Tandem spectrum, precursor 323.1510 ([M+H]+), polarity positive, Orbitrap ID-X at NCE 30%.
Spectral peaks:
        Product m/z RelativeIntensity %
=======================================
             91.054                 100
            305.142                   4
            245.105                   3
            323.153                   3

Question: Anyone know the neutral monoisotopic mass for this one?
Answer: 322.1430
Question: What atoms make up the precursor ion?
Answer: C18H19N4O2+
Question: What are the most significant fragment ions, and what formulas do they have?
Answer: 305.142 C18H17N4O+; 245.105 C12H13N4O2+; 91.054 C7H7+
Question: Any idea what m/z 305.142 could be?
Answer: C18H17N4O+
Question: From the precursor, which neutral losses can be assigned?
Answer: H2O (water) to 305.142, C6H6 (benzene) to 245.105
Question: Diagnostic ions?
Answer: 91.054 = benzyl/tropylium
Question: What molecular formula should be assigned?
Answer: C18H18N4O2
Question: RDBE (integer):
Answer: 12
Question: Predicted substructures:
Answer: lactam, benzene ring, pyrazole
Question: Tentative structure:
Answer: n1(CC2CC(=O)N(Cc3ccccc3)C2)ccn2nccc2c1=O
